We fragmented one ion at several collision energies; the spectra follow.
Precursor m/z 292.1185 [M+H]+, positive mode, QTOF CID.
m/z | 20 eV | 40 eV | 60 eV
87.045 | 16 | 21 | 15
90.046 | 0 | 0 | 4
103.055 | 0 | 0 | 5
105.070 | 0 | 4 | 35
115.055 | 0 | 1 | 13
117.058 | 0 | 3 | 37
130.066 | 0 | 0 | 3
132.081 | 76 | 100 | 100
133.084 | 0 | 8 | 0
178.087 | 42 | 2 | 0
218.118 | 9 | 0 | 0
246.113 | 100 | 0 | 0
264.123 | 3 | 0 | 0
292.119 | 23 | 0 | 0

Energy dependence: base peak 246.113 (C14H16NO3+) at low CE -> 132.081 (C9H10N+) at high CE.
MS2 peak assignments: 246.113 C14H16NO3+, 178.087 C10H12NO2+, 132.081 C9H10N+, 117.058 C8H7N+, 115.055 C9H7+, 105.070 C8H9+, 87.045 C4H7O2+
Formula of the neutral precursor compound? C15H17NO5
Write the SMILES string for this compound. O=C(O)C1c2ccccc2CCN1C(=O)C1COCCO1
What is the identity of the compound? 2-(1,4-dioxane-2-carbonyl)-1,2,3,4-tetrahydroisoquinoline-1-carboxylic acid
